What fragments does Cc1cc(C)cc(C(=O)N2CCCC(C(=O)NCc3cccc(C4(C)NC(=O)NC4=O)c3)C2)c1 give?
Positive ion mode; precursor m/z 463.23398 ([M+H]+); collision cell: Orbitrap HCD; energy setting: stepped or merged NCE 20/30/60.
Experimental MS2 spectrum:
TALL [>30%] at m/z 133.06460.
MEDIUM [5-30%] at m/z 79.05399 / 105.06959 / 123.08017 / 203.08167 / 244.13369 / 313.16717 / 463.23634.
